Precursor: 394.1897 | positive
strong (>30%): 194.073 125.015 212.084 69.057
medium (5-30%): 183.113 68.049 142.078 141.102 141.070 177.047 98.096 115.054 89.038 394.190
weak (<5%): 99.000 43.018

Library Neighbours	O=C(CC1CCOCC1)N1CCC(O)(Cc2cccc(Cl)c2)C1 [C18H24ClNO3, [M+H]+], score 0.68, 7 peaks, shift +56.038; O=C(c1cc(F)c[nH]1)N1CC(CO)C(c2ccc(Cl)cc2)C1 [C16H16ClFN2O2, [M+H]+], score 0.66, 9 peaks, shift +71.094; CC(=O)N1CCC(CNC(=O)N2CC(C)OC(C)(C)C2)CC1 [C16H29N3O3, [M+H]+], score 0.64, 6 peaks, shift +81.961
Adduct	[M+H]+
Candidate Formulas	C14H31F3N3O2PS (-0.6 ppm), C11H30ClFN7O3P (+1.0 ppm), C20H28ClN3O3 (+1.3 ppm); 40 CHNOPSFCl formulas within 5 ppm
Formula	C20H28ClN3O3
Fragments	212.084 C11H15ClNO+; 194.073 C11H13ClN+; 183.113 C9H15N2O2+; 142.078 C11H10+; 141.102 C7H13N2O+; 125.015 C7H6Cl+; 69.057 C4H7N+; 68.049 C4H6N+
Smiles	CC(=O)N1CCC(CNC(=O)N2CCC(O)(Cc3cccc(Cl)c3)C2)CC1
Instrument	Orbitrap ID-X, MSn scans merged into one pseudo-MS2
Collision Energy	stepped or merged NCE 20/30/40/60
